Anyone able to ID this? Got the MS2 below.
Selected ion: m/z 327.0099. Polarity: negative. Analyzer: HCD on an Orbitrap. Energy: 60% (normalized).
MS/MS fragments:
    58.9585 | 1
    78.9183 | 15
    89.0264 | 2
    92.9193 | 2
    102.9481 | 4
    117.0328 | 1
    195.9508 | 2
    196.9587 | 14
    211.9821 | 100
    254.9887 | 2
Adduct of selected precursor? [M-H]-
m/z 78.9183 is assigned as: Br-
Determine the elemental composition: C11H13BrN4O3
Degree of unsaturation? 7
Which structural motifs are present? carboxylic acid; pyrazole; aryl bromide
Tentative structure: CC(C)c1nn2cnn(CCC(=O)O)c(=O)c2c1Br
Best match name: 3-[3-bromo-4-oxo-2-(propan-2-yl)pyrazolo[1,5-d][1,2,4]triazin-5(4H)-yl]propanoic acid
